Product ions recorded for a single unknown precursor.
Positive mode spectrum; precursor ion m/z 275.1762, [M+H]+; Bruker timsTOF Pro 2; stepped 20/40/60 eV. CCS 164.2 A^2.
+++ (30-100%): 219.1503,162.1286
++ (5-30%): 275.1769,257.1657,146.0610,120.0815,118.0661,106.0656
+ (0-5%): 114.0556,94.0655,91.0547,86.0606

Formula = C16H22N2O2
Smiles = CCC(=O)NCC(=O)N1CCCC(C)c2ccccc21
